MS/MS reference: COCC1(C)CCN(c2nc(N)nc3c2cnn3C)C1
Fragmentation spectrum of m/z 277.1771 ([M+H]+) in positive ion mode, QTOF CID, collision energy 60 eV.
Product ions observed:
strong (>30%): 121.051 148.062 177.089
medium (5-30%): 79.029 94.040 119.036 123.066 135.067
weak (<5%): 77.038 79.054 82.065 106.040 133.051 160.062 189.089 201.089 202.096 215.104 217.120 231.135
Collision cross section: 165.6
